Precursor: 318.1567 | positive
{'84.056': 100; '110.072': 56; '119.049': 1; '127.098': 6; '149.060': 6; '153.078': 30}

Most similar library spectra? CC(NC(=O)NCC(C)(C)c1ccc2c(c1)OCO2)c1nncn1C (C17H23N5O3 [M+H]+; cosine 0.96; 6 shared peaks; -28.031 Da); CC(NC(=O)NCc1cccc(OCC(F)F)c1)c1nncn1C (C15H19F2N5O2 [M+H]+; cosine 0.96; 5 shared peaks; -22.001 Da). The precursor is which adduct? [M+H]+. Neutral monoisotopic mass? 317.1488. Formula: C15H19N5O3. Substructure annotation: urea, benzene ring. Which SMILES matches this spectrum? c1(CCNC(=O)NC(C)c2nncn2C)ccc2c(c1)OCO2. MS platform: Bruker timsTOF Pro 2. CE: 40 eV. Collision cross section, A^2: 164.0.
